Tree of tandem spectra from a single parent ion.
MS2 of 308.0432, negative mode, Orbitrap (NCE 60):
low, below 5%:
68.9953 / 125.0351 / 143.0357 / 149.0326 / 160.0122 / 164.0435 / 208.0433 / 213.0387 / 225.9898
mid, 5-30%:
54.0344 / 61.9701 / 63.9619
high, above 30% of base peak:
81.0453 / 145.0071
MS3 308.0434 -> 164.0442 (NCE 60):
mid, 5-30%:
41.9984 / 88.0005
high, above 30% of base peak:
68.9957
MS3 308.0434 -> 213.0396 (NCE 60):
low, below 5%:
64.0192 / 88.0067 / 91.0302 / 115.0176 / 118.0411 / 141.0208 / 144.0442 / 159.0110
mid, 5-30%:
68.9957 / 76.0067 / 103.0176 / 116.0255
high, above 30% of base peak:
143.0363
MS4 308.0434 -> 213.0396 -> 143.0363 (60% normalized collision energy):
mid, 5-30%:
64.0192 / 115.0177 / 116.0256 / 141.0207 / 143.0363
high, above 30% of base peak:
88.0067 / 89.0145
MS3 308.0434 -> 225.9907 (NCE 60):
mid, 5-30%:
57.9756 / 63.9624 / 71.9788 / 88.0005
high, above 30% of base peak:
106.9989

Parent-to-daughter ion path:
C9H9F3N5O2S- -(C4H4N2O2S)-> C5H5F3N3-
C9H9F3N5O2S- -(C4H6N2)-> C5H3F3N3O2S-
{"adduct": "[M-H]-", "formula": "C9H10F3N5O2S", "smiles": "Cn1cc(S(=O)(=O)Nc2cn(C)nc2C(F)(F)F)cn1"}
